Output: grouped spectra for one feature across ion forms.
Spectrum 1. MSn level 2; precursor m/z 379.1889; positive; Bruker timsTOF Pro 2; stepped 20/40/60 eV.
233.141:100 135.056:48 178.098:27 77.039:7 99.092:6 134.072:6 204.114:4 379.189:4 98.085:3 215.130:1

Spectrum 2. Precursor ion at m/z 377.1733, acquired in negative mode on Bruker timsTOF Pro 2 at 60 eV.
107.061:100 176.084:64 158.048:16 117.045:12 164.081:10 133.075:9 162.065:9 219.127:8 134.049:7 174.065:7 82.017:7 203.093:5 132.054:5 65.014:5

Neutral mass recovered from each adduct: 378.1816 from 379.1889 as [M+H]+; 378.1806 from 377.1733 as [M-H]-.
formula: C20H22N6O2
fragments: from the [M+H]+ precursor, 233.141 C12H17N4O+; 178.098 C9H12N3O+; 135.056 C7H7N2O+; 99.092 C5H11N2+; 77.039 C6H5+
smiles: O=C(c1cc(C2CC2)[nH]n1)N1CCN(Cc2nc(-c3ccccc3)no2)CC1
